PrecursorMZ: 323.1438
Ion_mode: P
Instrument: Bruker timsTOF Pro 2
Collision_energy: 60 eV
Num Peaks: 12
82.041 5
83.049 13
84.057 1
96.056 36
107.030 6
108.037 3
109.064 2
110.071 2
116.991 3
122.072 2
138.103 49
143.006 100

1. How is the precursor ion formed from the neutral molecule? [M+H]+
2. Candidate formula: C16H20ClFN4
3. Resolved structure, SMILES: CC(NCc1c(F)cccc1Cl)c1nnc2n1CCCCC2
